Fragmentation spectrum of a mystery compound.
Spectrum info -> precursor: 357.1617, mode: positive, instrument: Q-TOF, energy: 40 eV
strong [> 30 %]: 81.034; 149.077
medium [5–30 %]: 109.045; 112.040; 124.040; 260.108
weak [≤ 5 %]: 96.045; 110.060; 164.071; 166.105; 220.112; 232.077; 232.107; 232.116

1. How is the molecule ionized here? [M+H]+
2. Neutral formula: C20H21FN2O3
3. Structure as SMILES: O=C1CC(C(=O)N2CCC(c3ccc(F)cc3)C2)CN1Cc1ccco1
